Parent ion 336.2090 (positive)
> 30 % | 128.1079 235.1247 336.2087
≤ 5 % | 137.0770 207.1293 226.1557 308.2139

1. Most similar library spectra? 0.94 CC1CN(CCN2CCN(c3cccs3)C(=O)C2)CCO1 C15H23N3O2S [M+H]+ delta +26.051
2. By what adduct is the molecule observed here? [M+H]+
3. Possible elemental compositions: C11H26FN9S (+0.4 ppm), C19H30NO2P (+0.9 ppm), C18H26FN3O2 (+2.4 ppm); 22 CHNOPSFCl formulas within 10 ppm
4. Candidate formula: C18H26FN3O2
5. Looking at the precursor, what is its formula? C18H27FN3O2+
6. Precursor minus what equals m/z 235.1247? C5H11NO
7. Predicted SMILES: Cc1cc(F)ccc1C1C(=O)NCCN1CCN1CCOC(C)C1
8. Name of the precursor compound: 3-(4-fluoro-2-methylphenyl)-4-[2-(2-methylmorpholin-4-yl)ethyl]piperazin-2-one
9. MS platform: Bruker timsTOF Pro 2
10. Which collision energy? 20 eV
11. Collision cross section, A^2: 173.5
